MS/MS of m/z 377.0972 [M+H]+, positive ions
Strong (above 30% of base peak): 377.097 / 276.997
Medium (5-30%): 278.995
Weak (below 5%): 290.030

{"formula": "C17H21BrN4O", "fragments": "276.997 C12H10BrN2O+", "smiles": "n1c(C)c(Br)c(C)n1-c1ccc(C(=O)N2CCC(CN)C2)cc1", "instrument": "Bruker timsTOF Pro 2", "collision_energy": "20 eV", "ccs": "193.4"}
